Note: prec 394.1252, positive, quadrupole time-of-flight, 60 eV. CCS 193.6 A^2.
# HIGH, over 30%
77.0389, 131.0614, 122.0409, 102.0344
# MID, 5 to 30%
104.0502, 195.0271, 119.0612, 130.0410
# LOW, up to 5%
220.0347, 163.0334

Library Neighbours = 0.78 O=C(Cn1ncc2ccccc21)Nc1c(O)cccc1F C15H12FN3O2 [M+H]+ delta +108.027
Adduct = [M+H]+
Formula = C19H16FN7S
Fragments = 130.0410 C7H4N3+; 77.0389 C6H5+
Diagnostic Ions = 77.0389 = phenyl
Smiles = C=CCn1c(SCc2nnnn2-c2ccccc2)nnc1-c1ccccc1F
